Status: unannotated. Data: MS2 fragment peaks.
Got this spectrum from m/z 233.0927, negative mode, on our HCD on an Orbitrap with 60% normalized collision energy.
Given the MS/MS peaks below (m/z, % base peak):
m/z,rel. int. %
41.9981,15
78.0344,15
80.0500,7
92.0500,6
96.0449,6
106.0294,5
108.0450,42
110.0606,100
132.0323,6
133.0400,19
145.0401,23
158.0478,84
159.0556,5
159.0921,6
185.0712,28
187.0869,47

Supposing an [M-H]- ion, M works out to 233.0927 + 1.0073 = 234.1000 Da.
My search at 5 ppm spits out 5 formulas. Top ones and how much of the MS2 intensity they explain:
C10H16F2N2S -1.1 ppm, 7%
C7H15ClN6O +1.7 ppm, 46%
C12H14N2O3 -2.0 ppm, 100%
C6H15N6O2P +2.4 ppm, 82%
C7H14F4N2O2 +3.6 ppm, 0%
Highest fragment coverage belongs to C12H14N2O3, which deviates by -2.0 ppm and has RDBE 7.
Fragment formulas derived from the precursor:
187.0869 C11H11N2O-, loss of formic acid (or H2O + CO) (CH2O2)
185.0712 C11H9N2O-, loss of CH4O2
158.0478 C9H6N2O-, loss of C3H7O2
145.0401 C8H5N2O-, loss of C4H8O2
133.0400 C7H5N2O-, loss of C5H8O2
110.0606 C6H8NO-, loss of C6H5NO2
108.0450 C6H6NO-, loss of C6H7NO2
Match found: C12H14N2O3 / O=C(O)C1CCCCN1C(=O)c1cccnc1
